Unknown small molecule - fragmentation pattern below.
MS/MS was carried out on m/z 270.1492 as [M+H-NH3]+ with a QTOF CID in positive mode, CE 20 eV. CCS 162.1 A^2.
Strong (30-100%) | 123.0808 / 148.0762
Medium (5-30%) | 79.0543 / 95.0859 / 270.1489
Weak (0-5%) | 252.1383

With [M+H-NH3]+ as the ion type, we get M = 270.1492 + 16.0193 = 286.1685.
At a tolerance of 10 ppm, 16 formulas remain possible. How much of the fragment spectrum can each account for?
C10H22N8S -1.2 ppm, 99%
C17H22N2O2 +1.2 ppm, 100%
C14H23FN2O3 -2.8 ppm, 100%
C10H19FN8O +6.6 ppm, 100%
Fragment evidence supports C17H22N2O2 and C14H23FN2O3 equally; accepted formula C17H22N2O2 at +1.2 ppm with RDBE 8.
MS2 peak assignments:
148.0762 C9H10NO+, loss of C8H10O
123.0808 C8H11O+, loss of C9H9NO
95.0859 C7H11+, loss of C10H9NO2
79.0543 C6H7+, loss of C11H13NO2
Substructure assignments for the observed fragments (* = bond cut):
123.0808 *C(=O)C1C2CCCCC21
95.0859 *C1C2CCCCC12
79.0543 *C1CCCCC1*
Candidate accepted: NCc1ccc2c(c1)OCCN2C(=O)C1C2CCCCC21, C17H22N2O2.
